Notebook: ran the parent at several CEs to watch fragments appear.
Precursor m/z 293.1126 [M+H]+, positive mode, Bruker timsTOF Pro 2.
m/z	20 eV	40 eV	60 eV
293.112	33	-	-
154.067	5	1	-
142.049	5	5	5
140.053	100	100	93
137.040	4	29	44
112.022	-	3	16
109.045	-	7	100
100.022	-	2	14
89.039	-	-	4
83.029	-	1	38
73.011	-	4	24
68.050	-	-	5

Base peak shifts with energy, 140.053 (C7H10NS+) first, then 109.045 (C7H6F+) at the top of the ramp.
{"formula": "C15H17FN2OS", "smiles": "Cc1ccc(F)c(C(=O)NCC(C)c2nc(C)cs2)c1", "name": "2-fluoro-5-methyl-N-[2-(4-methyl-1,3-thiazol-2-yl)propyl]benzamide"}
